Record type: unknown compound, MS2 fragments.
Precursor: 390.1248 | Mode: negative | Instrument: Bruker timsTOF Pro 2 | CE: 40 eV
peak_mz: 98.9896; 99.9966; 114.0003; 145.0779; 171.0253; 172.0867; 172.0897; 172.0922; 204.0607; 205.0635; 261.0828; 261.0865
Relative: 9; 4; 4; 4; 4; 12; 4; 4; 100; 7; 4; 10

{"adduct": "[M+HCOO]-", "formula": "C16H19N5O2S", "smiles": "CCc1ccccc1-n1cnnc1SCC(=O)NC1CNC(=O)C1"}
